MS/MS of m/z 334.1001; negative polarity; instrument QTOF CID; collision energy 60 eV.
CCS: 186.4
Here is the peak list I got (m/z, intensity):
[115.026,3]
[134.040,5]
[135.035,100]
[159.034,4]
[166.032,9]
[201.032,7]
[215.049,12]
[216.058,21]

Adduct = [M-H]-
Neutral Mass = 335.1081
Candidate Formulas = C16H15F2N3O3 (-2.3 ppm), C10H21F3N3O2PS (+8.8 ppm), C8H20ClF2N7OS (-9.8 ppm); 69 CHNOPSFCl formulas within 10 ppm
Formula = C16H15F2N3O3
Smiles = Cn1cc(C(=O)N2CCC(C(=O)O)C2)c(-c2ccc(F)cc2F)n1
Name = 1-[3-(2,4-difluorophenyl)-1-methyl-1H-pyrazole-4-carbonyl]pyrrolidine-3-carboxylic acid
